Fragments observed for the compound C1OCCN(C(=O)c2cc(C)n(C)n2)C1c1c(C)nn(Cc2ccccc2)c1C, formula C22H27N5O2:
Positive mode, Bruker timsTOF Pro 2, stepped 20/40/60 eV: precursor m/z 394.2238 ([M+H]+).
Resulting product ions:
Masse 123.0561 Int. 100 (C6H7N2O+);
Masse 208.1087 Int. 70 (C10H14N3O2+);
Masse 91.0549 Int. 65 (C7H7+);
Masse 394.2247 Int. 43 (C22H28N5O2+);
Masse 166.0982 Int. 39 (C8H12N3O+);
Masse 122.0721 Int. 19 (C6H8N3+);
Masse 187.1238 Int. 7 (C12H15N2+);
Masse 229.1340 Int. 5 (C14H17N2O+)
CCS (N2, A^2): 201.7
